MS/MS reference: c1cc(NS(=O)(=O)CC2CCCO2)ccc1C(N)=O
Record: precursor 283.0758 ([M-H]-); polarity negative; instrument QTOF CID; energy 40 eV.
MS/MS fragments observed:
strong (>30%): 134.0489 135.0562
medium (5-30%): 92.0507 107.0374 133.0407
weak (<5%): 117.0459 283.0754
CCS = 165.1
